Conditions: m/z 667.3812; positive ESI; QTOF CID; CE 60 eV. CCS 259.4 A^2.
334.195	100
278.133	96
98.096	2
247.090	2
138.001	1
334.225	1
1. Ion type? [2M+H]+
2. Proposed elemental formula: C18H27N3OS
3. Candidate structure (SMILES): CN1C2CCC1CN(C(=O)c1ccnc(SC(C)(C)C)c1)CC2
